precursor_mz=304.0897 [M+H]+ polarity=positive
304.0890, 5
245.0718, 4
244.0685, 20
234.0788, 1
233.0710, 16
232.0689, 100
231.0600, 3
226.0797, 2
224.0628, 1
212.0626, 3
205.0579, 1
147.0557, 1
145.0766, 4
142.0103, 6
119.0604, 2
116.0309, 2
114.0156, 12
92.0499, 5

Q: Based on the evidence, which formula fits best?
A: C15H11F2N3O2
Q: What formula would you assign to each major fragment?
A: 244.0685 C13H8F2N3+; 232.0689 C12H8F2N3+; 142.0103 C6H2F2NO+; 114.0156 C5H2F2N+; 92.0499 C6H6N+
Q: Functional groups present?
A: amide; lactam; benzene ring; pyridine; aryl fluoride
Q: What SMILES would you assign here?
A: O=C1CCN(C(=O)c2ncc(F)cc2F)c2ccccc2N1
Q: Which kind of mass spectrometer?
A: Bruker timsTOF Pro 2
Q: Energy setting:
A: 40 eV
Q: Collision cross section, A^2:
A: 160.0
